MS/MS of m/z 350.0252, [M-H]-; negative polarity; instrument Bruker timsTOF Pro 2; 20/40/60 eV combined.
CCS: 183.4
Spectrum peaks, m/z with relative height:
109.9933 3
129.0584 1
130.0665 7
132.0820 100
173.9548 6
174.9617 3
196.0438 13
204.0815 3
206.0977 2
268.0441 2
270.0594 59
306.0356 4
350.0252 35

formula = C16H14ClNO4S
name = 4-chloro-3-[(2,3-dihydro-1H-inden-5-yl)sulfamoyl]benzoic acid
smiles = C(=O)(O)c1ccc(Cl)c(S(=O)(=O)Nc2ccc3c(c2)CCC3)c1
